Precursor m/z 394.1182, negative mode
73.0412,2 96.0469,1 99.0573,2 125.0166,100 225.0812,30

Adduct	[M+HCOO]-
Formula	C17H20ClN3O3
Smiles	CC(Cc1cccc(Cl)c1)NC(=O)CNC(=O)NCc1ccco1
Instrument	Bruker timsTOF Pro 2
Collision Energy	40 eV
Ccs	192.0
